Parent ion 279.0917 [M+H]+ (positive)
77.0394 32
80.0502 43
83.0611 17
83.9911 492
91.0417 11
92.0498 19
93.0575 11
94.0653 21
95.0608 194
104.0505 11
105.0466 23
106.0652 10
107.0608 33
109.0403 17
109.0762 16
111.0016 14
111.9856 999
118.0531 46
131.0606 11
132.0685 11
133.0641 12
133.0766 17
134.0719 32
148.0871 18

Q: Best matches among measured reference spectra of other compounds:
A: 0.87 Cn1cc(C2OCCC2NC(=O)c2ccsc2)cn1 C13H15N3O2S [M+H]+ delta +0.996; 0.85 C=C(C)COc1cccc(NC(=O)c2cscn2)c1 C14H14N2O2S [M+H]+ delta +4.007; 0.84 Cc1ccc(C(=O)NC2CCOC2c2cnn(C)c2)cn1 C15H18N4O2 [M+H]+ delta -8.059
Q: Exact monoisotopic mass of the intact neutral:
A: 278.0837
Q: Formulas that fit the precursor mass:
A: C20H10N2 (+0.1 ppm), C9H15FN4O3S (-1.7 ppm), C12H14N4O2S (+2.4 ppm), C11H16ClFN2O3 (+3.9 ppm), C10H16FN2O4P (+4.5 ppm); 35 CHNOPSFCl formulas within 10 ppm
Q: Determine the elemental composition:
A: C12H14N4O2S
Q: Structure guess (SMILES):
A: N(C(=O)c1cscn1)C1CCOC1c1cnn(C)c1
Q: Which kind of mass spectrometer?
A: Bruker timsTOF Pro 2
Q: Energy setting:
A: 60 eV
Q: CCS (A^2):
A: 164.4
